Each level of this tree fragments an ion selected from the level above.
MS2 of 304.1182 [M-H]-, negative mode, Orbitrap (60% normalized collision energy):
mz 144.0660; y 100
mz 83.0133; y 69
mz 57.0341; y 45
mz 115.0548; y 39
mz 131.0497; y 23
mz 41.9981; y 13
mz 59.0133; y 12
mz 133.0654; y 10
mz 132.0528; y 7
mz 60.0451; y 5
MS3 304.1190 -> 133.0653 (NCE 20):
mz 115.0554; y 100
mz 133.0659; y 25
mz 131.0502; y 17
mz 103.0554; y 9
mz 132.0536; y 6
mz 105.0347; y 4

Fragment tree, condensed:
C16H18NO5- -(C7H9NO4)-> C9H9O-
{"formula": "C16H19NO5", "smiles": "O=C(O)CC1COCCN1C(=O)C1OCCc2ccccc21"}
